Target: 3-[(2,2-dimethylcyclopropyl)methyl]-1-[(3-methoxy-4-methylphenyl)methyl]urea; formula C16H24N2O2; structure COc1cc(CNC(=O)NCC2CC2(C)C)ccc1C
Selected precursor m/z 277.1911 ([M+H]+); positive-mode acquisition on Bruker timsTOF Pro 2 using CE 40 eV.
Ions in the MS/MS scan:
135.0810  100% (C9H11O+)
105.0705  17% (C8H9+)
83.0856  15% (C6H11+)
120.0575  12% (C8H8O+)
103.0547  8% (C8H7+)
91.0546  7% (C7H7+)
77.0386  6% (C6H5+)
79.0542  4% (C6H7+)
100.1126  4% (C6H14N+)
